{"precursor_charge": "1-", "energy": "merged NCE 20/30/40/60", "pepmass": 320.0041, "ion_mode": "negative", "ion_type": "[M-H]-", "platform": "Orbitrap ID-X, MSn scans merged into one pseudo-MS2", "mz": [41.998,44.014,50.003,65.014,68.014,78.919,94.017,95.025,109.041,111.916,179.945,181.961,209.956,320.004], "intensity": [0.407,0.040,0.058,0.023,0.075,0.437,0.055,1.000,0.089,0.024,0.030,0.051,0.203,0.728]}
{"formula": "C13H12BrN3O2", "fragments": "209.956 C8H5BrNO-, 109.041 C5H5N2O-, 95.025 C4H3N2O-, 78.919 Br-, 41.998 CNO-", "diagnostic_ions": "78.919 = bromide; 41.998 = cyanate", "groups": "amide; methoxy; benzene ring; pyrimidine; aryl bromide", "smiles": "COc1ncc(C(=O)NCc2cccc(Br)c2)cn1", "name": "N-[(3-BROMOPHENYL)METHYL]-2-METHOXYPYRIMIDINE-5-CARBOXAMIDE"}
